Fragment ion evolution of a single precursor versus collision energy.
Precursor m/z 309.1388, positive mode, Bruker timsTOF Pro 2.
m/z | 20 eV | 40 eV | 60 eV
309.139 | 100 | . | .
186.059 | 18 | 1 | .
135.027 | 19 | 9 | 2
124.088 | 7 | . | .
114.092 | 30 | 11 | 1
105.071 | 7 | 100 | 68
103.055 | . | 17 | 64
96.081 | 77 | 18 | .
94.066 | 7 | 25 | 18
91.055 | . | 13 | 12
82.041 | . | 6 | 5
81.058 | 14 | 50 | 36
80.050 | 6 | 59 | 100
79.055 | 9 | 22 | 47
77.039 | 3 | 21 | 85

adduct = [M+H]+
fragments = 186.059 C8H12NO2S+, 105.071 C8H9+, 103.055 C8H7+, 91.055 C7H7+, 79.055 C6H7+, 77.039 C6H5+
formula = C14H20N4O2S
smiles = CCc1ccccc1S(=O)(=O)NCc1cn(C(C)C)nn1
